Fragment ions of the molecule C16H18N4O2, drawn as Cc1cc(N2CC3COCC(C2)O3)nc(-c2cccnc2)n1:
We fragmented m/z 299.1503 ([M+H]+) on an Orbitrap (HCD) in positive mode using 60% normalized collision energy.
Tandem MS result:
# m 5-30%
42.034	70.065	105.045	137.107	145.076	162.103	170.072	225.114
# s 30-100%
96.081	172.087	199.098	299.151
